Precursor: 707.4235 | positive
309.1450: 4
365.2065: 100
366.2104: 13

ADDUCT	[2M+Na]+
FORMULA	C18H26N6O
FRAGMENTS	365.2065 C18H26N6NaO+; 309.1450 C16H17N6O+
SMILES	CC(C)(C)n1nc(C(=O)N2CCCC(n3cncn3)C2)cc1C1CC1
INSTRUMENT	Bruker timsTOF Pro 2
COLLISION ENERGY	60 eV
CCS	259.4
